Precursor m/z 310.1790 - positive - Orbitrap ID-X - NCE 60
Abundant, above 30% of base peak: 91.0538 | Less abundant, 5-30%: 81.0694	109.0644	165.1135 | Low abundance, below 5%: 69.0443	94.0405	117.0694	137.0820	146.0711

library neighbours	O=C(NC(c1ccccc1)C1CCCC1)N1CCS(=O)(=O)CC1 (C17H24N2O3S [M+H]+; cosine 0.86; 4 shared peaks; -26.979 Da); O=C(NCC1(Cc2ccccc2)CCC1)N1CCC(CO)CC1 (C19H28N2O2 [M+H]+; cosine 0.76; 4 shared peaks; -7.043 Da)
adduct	[M+H]+
formula	C20H23NO2
fragments	165.1135 C10H15NO+, 91.0538 C7H7+, 81.0694 C6H9+
smiles	COc1cccc(C(=O)NC(c2ccccc2)C2CCCC2)c1
